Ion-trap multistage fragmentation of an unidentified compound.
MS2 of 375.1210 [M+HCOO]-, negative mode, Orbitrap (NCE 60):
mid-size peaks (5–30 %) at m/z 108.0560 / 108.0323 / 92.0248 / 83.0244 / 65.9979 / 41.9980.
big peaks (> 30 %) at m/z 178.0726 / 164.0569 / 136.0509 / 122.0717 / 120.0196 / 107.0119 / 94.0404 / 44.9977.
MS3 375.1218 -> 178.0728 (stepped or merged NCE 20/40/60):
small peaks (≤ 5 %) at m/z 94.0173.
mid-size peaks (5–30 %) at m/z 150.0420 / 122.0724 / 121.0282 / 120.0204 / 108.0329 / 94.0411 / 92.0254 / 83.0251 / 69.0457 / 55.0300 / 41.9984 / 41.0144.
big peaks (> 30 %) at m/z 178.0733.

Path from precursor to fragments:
C16H16FN6O4- -(C9H8FNO3)-> C7H8N5O-
Q: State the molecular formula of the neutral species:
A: C15H15FN6O2
Q: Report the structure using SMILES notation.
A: CCn1nnc2c(=O)n(CC(=O)NCc3ccc(F)cc3)cnc21
